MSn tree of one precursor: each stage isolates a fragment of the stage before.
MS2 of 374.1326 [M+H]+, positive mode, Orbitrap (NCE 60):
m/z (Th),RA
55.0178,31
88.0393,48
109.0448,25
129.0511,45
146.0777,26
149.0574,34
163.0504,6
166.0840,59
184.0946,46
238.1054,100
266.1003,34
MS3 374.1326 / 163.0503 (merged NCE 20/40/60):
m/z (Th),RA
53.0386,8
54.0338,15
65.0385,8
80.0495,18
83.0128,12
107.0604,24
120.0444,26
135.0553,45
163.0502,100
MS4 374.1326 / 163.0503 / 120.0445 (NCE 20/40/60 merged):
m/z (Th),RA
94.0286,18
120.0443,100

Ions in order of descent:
C16H19F3N3O4+, minus C8H12F3NO2 gives C8H7N2O2+, minus CHNO gives C7H6NO+
1. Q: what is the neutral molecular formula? C16H18F3N3O4
2. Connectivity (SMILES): O=C(CCc1nc(-c2ccoc2)no1)N1CCCC(O)(C(F)(F)F)CC1
